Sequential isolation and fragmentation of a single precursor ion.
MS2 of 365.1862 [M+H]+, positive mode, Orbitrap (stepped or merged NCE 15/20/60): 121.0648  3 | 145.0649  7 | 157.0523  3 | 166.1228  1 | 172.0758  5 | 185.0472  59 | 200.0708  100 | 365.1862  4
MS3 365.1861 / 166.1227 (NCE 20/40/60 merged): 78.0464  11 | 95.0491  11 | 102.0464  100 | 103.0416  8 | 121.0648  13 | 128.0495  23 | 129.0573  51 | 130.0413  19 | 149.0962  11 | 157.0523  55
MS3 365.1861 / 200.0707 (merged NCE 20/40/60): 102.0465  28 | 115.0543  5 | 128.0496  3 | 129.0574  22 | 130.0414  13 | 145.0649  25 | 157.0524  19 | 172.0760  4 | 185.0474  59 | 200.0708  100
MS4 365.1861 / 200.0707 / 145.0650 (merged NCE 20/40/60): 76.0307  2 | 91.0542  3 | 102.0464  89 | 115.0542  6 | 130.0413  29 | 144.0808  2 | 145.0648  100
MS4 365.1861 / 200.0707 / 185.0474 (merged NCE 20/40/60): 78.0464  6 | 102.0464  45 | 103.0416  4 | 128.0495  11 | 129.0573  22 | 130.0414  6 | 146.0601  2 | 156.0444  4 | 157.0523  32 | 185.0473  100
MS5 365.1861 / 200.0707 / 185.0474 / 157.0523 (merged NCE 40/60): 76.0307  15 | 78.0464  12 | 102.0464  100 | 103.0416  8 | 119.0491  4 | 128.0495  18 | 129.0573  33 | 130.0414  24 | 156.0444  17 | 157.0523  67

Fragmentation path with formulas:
C22H25N2O3+, minus C12H9NO2 gives C10H16NO+
C22H25N2O3+, minus C10H15NO gives C12H10NO2+, minus C2HNO gives C10H9O+
C22H25N2O3+, minus C10H15NO gives C12H10NO2+, minus CH3 gives C11H7NO2+, minus CO gives C10H7NO+
Formula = C22H24N2O3
Smiles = CCOc1ccccc1CCNC(=O)C=Cc1c[nH]c2c(OC)cccc12
